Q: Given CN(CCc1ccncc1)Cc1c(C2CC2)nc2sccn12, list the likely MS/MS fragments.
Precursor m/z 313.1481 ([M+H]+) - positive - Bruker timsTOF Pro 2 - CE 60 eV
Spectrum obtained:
mz,Rel. Int.,label
77.0393,25.8,C6H5+
92.0501,16.6,C6H6N+
100.0096,20.5,
104.0499,16.8,C7H6N+
106.0655,100.0,C7H8N+
111.0014,29.1,
136.0218,13.8,
137.0174,31.1,C6H5N2S+
138.0389,12.6,
150.0371,16.4,
165.0483,43.1,C8H9N2S+
177.0489,39.0,C9H9N2S+
